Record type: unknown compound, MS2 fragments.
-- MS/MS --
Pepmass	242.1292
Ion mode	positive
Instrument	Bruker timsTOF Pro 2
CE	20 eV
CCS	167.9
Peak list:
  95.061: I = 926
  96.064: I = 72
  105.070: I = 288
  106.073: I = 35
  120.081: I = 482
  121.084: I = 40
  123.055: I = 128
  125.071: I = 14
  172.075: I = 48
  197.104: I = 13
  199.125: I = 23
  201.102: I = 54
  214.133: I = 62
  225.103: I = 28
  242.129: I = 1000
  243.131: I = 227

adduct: [M+H]+
formula: C14H15N3O
smiles: Cc1cccc(CNC(=O)c2cnc(C)cn2)c1
